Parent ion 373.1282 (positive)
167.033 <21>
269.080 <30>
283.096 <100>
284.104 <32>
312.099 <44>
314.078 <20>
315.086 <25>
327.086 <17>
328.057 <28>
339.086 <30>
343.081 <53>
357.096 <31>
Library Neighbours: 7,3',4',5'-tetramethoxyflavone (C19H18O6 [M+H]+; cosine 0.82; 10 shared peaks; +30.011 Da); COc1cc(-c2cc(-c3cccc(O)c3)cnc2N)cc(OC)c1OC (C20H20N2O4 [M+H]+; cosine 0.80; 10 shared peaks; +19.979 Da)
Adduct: [M+H]+
Neutral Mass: 372.1209
Formula: C20H20O7
Fragments: 357.096 C19H17O7+, 343.081 C18H15O7+, 339.086 C19H15O6+, 315.086 C17H15O6+, 314.078 C17H14O6+, 312.099 C18H16O5+, 284.104 C17H16O4+, 283.096 C17H15O4+
Class: Flavonoids
Groups: methoxy, benzene ring
Smiles: COc1cc(OC)c2c(=O)cc(-c3cc(OC)c(OC)c(OC)c3)oc2c1
Name: 5,7,3',4',5'-Pentamethoxyflavone
Main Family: Rutaceae
Instrument: Orbitrap ID-X
Collision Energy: NCE 60
